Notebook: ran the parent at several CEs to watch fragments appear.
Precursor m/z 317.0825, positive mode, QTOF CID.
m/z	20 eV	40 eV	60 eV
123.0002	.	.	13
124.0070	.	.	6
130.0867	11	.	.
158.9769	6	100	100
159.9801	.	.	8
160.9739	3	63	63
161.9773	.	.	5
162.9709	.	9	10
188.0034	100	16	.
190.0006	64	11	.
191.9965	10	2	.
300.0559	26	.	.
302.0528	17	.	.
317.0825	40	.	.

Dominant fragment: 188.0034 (C8H8Cl2N+) at low energy, 158.9769 (C7H5Cl2+) at high energy.
adduct: [M+H]+
formula: C14H18Cl2N2O2
smiles: NC(=O)C1(CNCc2cc(Cl)cc(Cl)c2)CCOCC1
